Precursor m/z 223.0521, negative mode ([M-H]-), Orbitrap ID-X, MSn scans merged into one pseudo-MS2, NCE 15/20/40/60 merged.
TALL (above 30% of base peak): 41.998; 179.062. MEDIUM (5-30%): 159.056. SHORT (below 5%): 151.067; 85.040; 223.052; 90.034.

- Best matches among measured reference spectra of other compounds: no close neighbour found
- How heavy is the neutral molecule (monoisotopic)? 224.0597
- Formula: C10H9FN2O3
- Any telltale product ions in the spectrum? 41.998 = cyanate
- Rings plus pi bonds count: 7
- Resolved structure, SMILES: O=C(O)c1cc(N2CCNC2=O)ccc1F
